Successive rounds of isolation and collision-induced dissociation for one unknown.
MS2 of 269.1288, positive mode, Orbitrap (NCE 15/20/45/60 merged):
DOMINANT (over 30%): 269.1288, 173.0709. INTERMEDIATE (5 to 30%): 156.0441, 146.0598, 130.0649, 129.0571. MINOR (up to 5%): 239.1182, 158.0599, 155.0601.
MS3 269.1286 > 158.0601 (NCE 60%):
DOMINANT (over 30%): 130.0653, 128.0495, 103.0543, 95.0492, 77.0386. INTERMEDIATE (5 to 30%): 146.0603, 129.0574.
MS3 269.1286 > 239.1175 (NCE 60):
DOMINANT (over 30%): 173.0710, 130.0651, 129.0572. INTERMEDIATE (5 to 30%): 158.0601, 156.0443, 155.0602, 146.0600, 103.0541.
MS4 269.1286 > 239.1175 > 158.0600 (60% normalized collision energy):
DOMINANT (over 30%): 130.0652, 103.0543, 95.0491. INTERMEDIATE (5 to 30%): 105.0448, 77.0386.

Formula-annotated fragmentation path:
C16H17N2O2+ -(C6H9NO)-> C10H8NO+
C16H17N2O2+ -(CH2O)-> C15H15N2O+ -(C5H7N)-> C10H8NO+
Adduct:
[M+H]+
Which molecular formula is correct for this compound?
C16H16N2O2
Translate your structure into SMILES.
c1cncc2cccc(C(=O)NC3C=CC(CO)C3)c12
